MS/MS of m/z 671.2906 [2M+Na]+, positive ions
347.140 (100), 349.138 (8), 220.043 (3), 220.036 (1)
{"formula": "C16H24N2O3S", "fragments": "347.140 C16H24N2NaO3S+", "rdbe": "6", "smiles": "Cc1cccc(S(=O)(=O)NC(C)C(=O)N2CCCCC2C)c1", "instrument": "Bruker timsTOF Pro 2", "collision_energy": "60 eV", "ccs": "261.8"}
